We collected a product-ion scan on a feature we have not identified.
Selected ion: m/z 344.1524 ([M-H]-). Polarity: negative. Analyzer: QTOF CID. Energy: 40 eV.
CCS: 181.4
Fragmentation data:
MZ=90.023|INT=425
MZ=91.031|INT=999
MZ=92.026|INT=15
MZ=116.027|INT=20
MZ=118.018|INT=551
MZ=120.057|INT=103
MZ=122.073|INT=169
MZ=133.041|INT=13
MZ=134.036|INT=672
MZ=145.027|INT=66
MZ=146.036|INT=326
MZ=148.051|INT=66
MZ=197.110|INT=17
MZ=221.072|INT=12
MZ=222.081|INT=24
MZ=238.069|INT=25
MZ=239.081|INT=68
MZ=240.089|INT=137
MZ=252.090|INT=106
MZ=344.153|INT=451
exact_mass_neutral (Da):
345.1590
Looking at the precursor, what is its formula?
C20H18N5O-
Product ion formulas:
146.036 C7H4N3O-, 134.036 C6H4N3O-, 122.073 C6H8N3-, 91.031 C5H3N2-, 90.023 C5H2N2-
Which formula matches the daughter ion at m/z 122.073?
C6H8N3-
From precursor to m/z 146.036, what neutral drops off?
C13H14N2
Anyone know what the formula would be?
C20H19N5O
Anyone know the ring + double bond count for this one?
14
Which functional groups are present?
amide; nitrile; benzene ring; imidazole
Give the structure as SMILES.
N#Cc1c[nH]c(C(=O)N2CCc3c(ncn3CCc3ccccc3)C2)c1
